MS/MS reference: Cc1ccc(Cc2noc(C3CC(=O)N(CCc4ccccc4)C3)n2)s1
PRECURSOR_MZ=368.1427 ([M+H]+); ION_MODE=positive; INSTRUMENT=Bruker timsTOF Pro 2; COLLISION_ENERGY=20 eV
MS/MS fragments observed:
105.0709/19 C8H9+|111.0270/100 C6H7S+|134.0972/36 C9H12N+|153.0489/23 C7H9N2S+|188.1076/15 C12H14NO+|235.0544/40|368.1437/93 C20H22N3O2S+
